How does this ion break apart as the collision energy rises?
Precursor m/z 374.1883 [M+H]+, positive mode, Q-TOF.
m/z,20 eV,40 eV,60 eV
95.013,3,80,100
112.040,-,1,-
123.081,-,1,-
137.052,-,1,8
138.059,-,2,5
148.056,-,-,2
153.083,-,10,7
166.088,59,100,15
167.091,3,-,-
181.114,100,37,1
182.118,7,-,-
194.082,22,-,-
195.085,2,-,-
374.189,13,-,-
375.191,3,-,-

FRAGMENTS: 194.082 C10H12NO3+, 181.114 C10H14FN2+, 153.083 C8H10FN2+
FORMULA: C20H24FN3O3
SMILES: CC(C)C(NC(=O)c1ccco1)C(=O)N1CCCN(C)c2ccc(F)cc21
